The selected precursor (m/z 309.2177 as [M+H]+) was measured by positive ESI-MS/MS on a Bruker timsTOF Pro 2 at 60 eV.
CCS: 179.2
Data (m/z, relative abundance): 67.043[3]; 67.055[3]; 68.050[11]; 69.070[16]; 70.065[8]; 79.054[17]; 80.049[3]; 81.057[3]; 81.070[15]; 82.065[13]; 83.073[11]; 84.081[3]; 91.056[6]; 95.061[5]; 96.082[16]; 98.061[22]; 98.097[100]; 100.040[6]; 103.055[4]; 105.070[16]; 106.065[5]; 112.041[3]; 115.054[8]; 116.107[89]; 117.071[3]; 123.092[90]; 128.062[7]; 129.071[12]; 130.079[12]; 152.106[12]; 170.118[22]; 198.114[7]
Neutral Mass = 308.2100
Formula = C17H28N2O3
Precursor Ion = C17H29N2O3+
Smiles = C1CC(COC2CCCC2)CCN1C(=O)C1CC(=O)N(C)C1
Name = 4-{4-[(cyclopentyloxy)methyl]piperidine-1-carbonyl}-1-methylpyrrolidin-2-one
